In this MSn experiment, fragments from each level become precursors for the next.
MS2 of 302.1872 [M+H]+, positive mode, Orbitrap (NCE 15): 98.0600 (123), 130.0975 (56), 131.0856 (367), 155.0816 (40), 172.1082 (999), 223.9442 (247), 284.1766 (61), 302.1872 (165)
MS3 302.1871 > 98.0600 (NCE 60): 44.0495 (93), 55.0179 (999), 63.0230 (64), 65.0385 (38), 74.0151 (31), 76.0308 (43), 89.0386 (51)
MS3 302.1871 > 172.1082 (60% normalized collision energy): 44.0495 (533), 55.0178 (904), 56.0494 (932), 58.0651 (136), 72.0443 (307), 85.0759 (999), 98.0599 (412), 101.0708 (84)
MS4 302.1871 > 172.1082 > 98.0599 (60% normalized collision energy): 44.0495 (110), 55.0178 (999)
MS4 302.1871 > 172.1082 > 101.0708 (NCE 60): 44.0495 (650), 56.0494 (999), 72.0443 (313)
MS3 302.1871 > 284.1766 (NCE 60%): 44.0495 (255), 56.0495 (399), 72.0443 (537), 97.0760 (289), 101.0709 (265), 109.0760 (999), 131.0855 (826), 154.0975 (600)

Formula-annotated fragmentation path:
C17H24N3O2+ -(C12H16N2O)-> C5H8NO+
C17H24N3O2+ -(C10H10)-> C7H14N3O2+ -(C2H6N2O)-> C5H8NO+
C17H24N3O2+ -(C10H10)-> C7H14N3O2+ -(C3H5NO)-> C4H9N2O+
C17H24N3O2+ -(H2O)-> C17H22N3O+
Best-fit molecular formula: C17H23N3O2
SMILES: O=C1CCN(CC(=O)NC2CCCc3ccccc32)CCN1
